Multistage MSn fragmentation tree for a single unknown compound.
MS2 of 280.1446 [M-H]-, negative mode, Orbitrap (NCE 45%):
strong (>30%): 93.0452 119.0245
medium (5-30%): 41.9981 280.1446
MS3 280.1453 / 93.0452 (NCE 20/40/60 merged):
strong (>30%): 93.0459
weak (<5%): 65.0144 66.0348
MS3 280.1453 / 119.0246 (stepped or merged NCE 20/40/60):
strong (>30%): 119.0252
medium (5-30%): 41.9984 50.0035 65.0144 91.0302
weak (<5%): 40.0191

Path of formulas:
C17H18N3O-, minus C12H13NO gives C5H5N2-
C17H18N3O-, minus C11H15N gives C6H3N2O-
Q: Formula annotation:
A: C17H19N3O
Q: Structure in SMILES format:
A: O=C(Nc1ccncc1)N1CCC(Cc2ccccc2)C1
